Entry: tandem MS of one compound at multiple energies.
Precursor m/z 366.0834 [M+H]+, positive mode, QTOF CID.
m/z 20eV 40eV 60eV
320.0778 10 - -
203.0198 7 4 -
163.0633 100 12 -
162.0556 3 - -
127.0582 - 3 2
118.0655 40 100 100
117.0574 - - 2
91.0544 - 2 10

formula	C17H19NO4S2
smiles	CC(C)(C)c1ccc(S(=O)(=O)N2c3ccccc3CC2C(=O)O)s1
